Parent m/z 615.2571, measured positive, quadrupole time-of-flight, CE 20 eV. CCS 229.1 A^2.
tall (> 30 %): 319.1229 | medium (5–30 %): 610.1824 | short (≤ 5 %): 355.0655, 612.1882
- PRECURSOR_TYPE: [2M+Na]+
- MONOISOTOPIC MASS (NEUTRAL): 296.1336
- Neutral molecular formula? C15H18F2N2O2
